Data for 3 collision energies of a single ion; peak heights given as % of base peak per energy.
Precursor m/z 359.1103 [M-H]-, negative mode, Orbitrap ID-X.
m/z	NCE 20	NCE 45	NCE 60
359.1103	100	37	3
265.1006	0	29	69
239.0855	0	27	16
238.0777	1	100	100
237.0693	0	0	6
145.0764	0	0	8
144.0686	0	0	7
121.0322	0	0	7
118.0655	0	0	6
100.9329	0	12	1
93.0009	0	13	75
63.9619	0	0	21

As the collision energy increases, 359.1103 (C15H23N2O4S2-) gives way to 238.0777 (C11H14N2O2S-) as the dominant ion.
- Which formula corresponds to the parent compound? C15H24N2O4S2
- SMILES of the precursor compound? CCS(=O)(=O)N1CCc2ccc(NS(=O)(=O)CC(C)C)cc2C1
